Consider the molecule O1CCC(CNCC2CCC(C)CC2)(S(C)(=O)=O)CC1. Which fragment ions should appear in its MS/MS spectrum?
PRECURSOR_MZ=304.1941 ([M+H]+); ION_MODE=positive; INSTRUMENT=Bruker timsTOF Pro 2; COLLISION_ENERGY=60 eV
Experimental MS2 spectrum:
ABUNDANT: 67.055 [C5H7+],69.070 [C5H9+],77.039 [C6H5+],79.055 [C6H7+],97.065 [C6H9O+]
LESS ABUNDANT: 65.039 [C5H5+],68.050 [C4H6N+],80.050,81.058 [C5H7N+],81.071 [C6H9+],82.066 [C5H8N+],84.081 [C5H10N+],94.065 [C6H8N+],95.086 [C7H11+],96.081 [C6H10N+],128.107 [C7H14NO+]
Collision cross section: 175.9
